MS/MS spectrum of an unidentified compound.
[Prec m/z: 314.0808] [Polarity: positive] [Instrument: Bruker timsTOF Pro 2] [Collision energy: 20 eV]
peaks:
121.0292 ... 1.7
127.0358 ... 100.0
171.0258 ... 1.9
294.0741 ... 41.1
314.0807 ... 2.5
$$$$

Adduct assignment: [M+H]+. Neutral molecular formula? C15H11F4NO2. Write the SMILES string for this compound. O=C(NCc1ccc(F)cc1F)c1ccccc1OC(F)F.
